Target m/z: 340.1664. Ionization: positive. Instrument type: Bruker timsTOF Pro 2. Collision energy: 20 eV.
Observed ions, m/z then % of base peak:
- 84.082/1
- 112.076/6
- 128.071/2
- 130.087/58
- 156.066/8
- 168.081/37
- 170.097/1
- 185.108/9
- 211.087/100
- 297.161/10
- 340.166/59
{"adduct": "[M+H]+", "formula": "C19H21N3O3", "groups": "carboxylic acid; urea; benzene ring; pyridine; piperidine", "name": "1-({[3-(pyridin-2-yl)phenyl]methyl}carbamoyl)piperidine-4-carboxylic acid", "smiles": "O=C(O)C1CCN(C(=O)NCc2cccc(-c3ccccn3)c2)CC1"}
